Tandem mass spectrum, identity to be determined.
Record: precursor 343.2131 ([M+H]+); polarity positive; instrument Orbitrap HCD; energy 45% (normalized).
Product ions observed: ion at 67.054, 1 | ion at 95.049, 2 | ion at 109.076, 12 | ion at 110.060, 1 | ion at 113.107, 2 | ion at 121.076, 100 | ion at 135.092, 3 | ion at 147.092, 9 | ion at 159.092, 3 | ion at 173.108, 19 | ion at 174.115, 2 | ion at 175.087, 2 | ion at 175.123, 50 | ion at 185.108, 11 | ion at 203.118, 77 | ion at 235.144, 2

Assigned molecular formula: C19H26N4O2. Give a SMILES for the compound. Cc1ccc(N2CCC(C(=O)N3CCN(C4CC4)C(=O)C3)CC2)nc1.
